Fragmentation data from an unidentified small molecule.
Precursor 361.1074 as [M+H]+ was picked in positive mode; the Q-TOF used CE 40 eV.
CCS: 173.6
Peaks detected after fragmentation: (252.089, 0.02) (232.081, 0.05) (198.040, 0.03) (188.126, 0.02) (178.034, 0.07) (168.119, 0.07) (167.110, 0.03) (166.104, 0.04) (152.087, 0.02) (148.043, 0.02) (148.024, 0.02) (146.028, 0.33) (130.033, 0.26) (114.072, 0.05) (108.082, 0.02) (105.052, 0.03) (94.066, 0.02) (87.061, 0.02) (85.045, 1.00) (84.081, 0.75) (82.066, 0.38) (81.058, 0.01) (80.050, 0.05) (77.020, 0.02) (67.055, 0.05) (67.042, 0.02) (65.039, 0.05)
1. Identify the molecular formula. C12H22F2N2O4S2
2. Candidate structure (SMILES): CN(C)S(=O)(=O)C1CCCN(S(=O)(=O)CC2CC(F)(F)C2)C1
3. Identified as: 1-[(3,3-difluorocyclobutyl)methanesulfonyl]-N,N-dimethylpiperidine-3-sulfonamide
